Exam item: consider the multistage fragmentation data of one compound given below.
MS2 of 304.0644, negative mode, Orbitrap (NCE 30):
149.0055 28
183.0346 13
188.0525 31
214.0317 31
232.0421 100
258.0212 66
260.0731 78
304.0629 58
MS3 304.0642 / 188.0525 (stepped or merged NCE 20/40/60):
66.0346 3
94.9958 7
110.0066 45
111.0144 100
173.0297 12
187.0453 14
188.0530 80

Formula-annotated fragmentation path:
C15H14NO4S-, minus C4H4O4 gives C11H10NS-
Adduct	[M-H]-
Formula	C15H15NO4S
Smiles	CCOC(=O)c1c(C)[nH]c(=O)c(Sc2ccccc2)c1O
